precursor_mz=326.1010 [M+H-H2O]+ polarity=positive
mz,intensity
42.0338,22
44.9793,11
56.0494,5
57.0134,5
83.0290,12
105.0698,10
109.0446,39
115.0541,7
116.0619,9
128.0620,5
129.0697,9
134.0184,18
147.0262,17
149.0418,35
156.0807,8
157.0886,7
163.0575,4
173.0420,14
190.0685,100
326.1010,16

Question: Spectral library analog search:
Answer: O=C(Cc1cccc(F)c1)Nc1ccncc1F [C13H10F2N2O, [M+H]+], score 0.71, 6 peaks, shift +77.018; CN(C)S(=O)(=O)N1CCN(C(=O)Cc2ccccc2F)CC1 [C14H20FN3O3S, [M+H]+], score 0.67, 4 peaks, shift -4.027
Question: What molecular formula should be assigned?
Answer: C19H18FNO2S
Question: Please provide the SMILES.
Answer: CC(O)(CNC(=O)Cc1ccc(F)cc1)c1cc2ccccc2s1
Question: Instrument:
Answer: Orbitrap ID-X, MSn scans merged into one pseudo-MS2
Question: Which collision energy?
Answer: NCE 20/30/40/60 merged
